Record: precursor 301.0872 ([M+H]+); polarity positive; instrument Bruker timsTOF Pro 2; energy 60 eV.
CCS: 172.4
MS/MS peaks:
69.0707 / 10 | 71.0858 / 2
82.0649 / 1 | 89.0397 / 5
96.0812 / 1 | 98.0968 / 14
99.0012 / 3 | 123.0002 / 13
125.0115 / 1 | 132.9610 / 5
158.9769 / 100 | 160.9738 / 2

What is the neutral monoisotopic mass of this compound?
300.0796
Formula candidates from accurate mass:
C14H18Cl2N2O (+1.0 ppm), C10H13FN6O2S (-1.8 ppm), C8H18FN4O3PS (-7.3 ppm), C11H18ClFO6 (+7.8 ppm), C10H16N6OS2 (-9.3 ppm); 55 CHNOPSFCl formulas within 10 ppm
So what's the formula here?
C14H18Cl2N2O
Give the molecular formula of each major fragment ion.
158.9769 C7H5Cl2+; 123.0002 C7H4Cl+; 98.0968 C6H12N+
What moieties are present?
amide, secondary amine, benzene ring, piperidine, aryl chloride
Which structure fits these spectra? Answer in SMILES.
CC1(NC(=O)Cc2cc(Cl)cc(Cl)c2)CCNCC1
